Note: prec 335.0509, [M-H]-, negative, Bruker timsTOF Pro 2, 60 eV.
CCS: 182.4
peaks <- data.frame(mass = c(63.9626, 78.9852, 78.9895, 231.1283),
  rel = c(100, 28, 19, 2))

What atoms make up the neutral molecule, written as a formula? C15H13FN2O4S
Fragment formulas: 78.9852 CH3O2S-, 63.9626 O2S-
Any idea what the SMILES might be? Cc1cc(-c2noc(-c3ccc(CS(C)(=O)=O)o3)n2)ccc1F
